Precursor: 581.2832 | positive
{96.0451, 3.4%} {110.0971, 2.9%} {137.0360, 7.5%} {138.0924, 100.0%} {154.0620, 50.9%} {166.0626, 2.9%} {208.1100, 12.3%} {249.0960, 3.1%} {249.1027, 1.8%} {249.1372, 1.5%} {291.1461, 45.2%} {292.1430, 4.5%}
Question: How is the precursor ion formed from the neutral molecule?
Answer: [2M+H]+
Question: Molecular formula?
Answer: C14H18N4O3
Question: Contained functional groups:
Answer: amide; lactam; methoxy; pyrimidine
Question: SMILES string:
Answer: COc1cnc(C(=O)NC2CC(=O)N(C3CC3C)C2)nc1
Question: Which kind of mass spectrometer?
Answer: Bruker timsTOF Pro 2
Question: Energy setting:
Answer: 40 eV
Question: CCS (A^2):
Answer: 232.4
